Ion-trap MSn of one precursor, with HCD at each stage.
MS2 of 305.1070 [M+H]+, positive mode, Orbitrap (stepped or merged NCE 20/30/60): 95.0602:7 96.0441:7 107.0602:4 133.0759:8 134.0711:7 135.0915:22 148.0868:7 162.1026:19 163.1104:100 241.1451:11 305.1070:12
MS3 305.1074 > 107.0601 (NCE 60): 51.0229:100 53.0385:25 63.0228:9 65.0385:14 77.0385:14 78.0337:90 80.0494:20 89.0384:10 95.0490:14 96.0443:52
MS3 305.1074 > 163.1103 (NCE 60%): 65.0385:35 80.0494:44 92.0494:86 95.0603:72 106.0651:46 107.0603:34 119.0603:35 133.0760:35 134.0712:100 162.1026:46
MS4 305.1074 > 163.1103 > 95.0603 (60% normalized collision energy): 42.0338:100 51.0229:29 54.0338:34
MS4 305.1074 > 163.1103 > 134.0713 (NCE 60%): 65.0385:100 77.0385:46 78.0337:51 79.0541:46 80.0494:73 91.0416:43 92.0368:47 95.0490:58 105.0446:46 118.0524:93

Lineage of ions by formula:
C14H17N4O2S+ -(C8H10N2O2S)-> C6H7N2+
C14H17N4O2S+ -(C5H4NO2S)-> C9H13N3+ -(C2H5)-> C7H8N3+
- What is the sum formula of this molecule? C14H16N4O2S
- Translate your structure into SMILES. Cn1cc(C2=CCCN(S(=O)(=O)c3ccccn3)C2)cn1
